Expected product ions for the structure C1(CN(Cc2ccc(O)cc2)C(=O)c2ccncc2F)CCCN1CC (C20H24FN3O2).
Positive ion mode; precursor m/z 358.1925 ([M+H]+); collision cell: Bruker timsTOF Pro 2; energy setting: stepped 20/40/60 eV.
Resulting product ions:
intense [above 30% of base peak]: 107.050,252.151,358.193. moderate [5-30%]: 77.040,84.082,98.097,112.113,124.020. faint [below 5%]: 79.055,98.041.
